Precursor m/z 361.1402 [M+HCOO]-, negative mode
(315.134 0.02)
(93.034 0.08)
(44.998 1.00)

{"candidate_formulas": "C17H20N2O4 (-1.0 ppm), C8H22FN6O4P (-1.3 ppm), C18H21FN2S (+3.3 ppm), C14H21FN2O5 (-4.6 ppm); 22 CHNOPSFCl formulas within 5 ppm", "formula": "C17H20N2O4", "fragments": "93.034 C6H5O-", "groups": "methoxy, urea, benzene ring", "smiles": "COc1ccc(NC(=O)NCCOc2ccccc2)c(OC)c1", "instrument": "Orbitrap ID-X", "collision_energy": "NCE 15"}
